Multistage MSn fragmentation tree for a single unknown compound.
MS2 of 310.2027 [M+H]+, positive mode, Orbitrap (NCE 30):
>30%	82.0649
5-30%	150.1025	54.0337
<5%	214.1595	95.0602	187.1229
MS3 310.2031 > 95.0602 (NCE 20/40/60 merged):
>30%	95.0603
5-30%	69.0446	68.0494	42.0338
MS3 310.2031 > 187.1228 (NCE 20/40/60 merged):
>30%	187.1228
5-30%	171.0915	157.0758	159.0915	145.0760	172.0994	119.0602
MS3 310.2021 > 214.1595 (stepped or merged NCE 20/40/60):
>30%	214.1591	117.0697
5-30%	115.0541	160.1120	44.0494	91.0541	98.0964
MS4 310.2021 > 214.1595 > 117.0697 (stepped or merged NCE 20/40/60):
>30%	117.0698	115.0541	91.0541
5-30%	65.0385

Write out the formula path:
C18H24N5+ -(C13H17N3)-> C5H7N2+
C18H24N5+ -(C6H9N3)-> C12H15N2+
Question: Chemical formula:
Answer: C18H23N5
Question: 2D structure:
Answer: CC(C)c1nc2ccccc2n1C1CN(CCn2cccn2)C1
